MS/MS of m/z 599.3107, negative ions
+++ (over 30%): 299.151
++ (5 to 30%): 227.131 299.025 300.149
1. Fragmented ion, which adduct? [2M-H]-
2. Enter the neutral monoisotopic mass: 300.1586
3. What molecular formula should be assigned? C16H20N4O2
4. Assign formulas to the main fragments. 299.151 C16H19N4O2-, 227.131 C13H15N4-
5. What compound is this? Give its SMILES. O=C(O)CCN1CCC(c2nc(-c3ccccc3)n[nH]2)CC1
6. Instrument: Bruker timsTOF Pro 2
7. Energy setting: stepped 20/40/60 eV
8. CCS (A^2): 248.5
